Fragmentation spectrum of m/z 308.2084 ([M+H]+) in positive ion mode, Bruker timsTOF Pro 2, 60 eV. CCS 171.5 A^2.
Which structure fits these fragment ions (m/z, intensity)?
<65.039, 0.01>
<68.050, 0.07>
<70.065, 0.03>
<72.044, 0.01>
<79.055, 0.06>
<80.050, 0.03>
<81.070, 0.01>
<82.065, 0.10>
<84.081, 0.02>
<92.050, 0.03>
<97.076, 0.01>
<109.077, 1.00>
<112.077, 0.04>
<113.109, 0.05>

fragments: 113.109 C6H13N2+, 109.077 C6H9N2+, 82.065 C5H8N+, 79.055 C6H7+, 68.050 C4H6N+
formula: C15H25N5O2
rdbe: 6
groups: amide; tertiary amine; piperazine; pyrazole
smiles: CC(=O)N1CCN(CCNC(=O)Cn2nc(C)cc2C)CC1
